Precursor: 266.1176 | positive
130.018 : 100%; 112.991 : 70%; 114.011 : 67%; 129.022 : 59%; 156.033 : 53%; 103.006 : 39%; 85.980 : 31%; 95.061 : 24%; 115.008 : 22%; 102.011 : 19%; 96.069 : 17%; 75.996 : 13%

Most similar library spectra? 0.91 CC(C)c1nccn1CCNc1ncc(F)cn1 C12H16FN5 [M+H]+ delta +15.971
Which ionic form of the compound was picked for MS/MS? [M+H]+
Exact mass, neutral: 265.1094
Formula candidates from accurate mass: C12H18F3NS (-3.3 ppm), C12H16ClN5 (+3.4 ppm), C11H17F2NO4 (-8.5 ppm); 20 CHNOPSFCl formulas within 10 ppm
MolecularFormula: C12H16ClN5
What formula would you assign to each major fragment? 156.033 C6H7ClN3+, 130.018 C4H5ClN3+, 112.991 C4H2ClN2+
Give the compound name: 5-chloro-N-{2-[2-(propan-2-yl)-1H-imidazol-1-yl]ethyl}pyrimidin-2-amine
Compound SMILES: CC(C)c1nccn1CCNc1ncc(Cl)cn1
Instrument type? Bruker timsTOF Pro 2
Energy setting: 60 eV
CCS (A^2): 158.2
